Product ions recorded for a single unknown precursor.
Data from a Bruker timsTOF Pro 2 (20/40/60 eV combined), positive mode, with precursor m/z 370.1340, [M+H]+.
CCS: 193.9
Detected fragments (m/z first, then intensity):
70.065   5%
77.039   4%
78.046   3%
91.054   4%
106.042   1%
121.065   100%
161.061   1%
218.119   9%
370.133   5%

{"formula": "C18H19N5O2S", "smiles": "C(=O)(Cn1nnc(-c2cccs2)n1)N(Cc1ccc(OC)cc1)C1CC1"}
